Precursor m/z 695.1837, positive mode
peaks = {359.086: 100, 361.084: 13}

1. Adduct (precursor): [2M+Na]+
2. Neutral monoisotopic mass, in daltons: 336.0966
3. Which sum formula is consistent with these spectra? C16H20N2O2S2
4. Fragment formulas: 359.086 C16H20N2NaO2S2+
5. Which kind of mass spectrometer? Bruker timsTOF Pro 2
6. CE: 20 eV
7. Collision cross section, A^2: 254.6
